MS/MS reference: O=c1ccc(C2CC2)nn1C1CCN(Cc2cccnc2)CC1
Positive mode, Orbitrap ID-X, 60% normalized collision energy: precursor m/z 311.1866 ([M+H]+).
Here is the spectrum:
mz_array = [65.0383, 67.0539, 82.0648, 92.0491, 93.0570, 94.0648, 110.0597, 121.0757, 137.0708, 175.1230]
intensity_array = [6, 3, 50, 100, 2, 34, 3, 3, 5, 20]
